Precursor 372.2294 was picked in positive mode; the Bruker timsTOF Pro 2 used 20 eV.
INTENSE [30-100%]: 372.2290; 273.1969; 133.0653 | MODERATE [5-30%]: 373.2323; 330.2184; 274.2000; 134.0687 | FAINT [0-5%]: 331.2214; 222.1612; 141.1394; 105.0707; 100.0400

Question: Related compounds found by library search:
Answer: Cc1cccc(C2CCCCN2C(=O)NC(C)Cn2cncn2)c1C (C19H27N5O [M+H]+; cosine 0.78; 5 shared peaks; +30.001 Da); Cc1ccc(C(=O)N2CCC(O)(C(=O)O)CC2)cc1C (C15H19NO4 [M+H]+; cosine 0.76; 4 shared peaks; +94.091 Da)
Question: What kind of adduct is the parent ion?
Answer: [M+H]+
Question: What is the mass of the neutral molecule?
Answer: 371.2209
Question: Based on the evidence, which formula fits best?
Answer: C21H29N3O3
Question: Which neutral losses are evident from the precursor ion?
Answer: C2H2O (ketene) to 330.2184
Question: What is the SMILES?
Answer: CC(=O)NCC(=O)N1CCCC2CN(C(=O)c3cccc(C)c3C)CCC21
